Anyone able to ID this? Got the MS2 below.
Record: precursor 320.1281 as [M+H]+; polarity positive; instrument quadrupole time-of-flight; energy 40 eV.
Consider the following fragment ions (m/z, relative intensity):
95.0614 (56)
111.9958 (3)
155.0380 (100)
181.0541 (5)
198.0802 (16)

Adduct [M+H]+ -> M = 320.1281 - 1.0073 = 319.1208 Da
Accurate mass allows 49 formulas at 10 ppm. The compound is C15H18ClN5O (+2.6 ppm, 9 rings plus double bonds).
Proposed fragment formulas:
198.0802 C9H13ClN3+, loss of C6H6N2O
181.0541 C9H10ClN2+, loss of C6H9N3O
155.0380 C7H8ClN2+, loss of C8H11N3O
95.0614 C5H7N2+, loss of C10H12ClN3O
Substructure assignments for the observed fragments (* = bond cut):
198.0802 *N1CCN(c2ccc(Cl)cn2)CC1
181.0541 *CCN(CC*)c1ccc(Cl)cn1
95.0614 *Cc1cnn(C)c1
The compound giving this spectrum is 1-[4-(5-chloropyridin-2-yl)piperazin-1-yl]-2-(1-methyl-1H-pyrazol-4-yl)ethan-1-one, C15H18ClN5O, SMILES Cn1cc(CC(=O)N2CCN(c3ccc(Cl)cn3)CC2)cn1.
